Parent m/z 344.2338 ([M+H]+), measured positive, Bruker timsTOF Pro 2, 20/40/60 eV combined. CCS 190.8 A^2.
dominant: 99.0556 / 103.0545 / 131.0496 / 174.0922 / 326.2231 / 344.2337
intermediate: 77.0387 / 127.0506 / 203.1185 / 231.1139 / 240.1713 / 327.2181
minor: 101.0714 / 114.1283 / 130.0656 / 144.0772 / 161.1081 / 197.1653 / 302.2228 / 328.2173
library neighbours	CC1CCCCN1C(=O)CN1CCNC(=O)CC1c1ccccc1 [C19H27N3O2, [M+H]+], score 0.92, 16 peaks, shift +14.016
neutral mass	343.2260
formula	C20H29N3O2
diagnostic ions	77.0387 = phenyl
smiles	O=C1CC(c2ccccc2)N(CC(=O)NC2CCCCCC2)CCN1
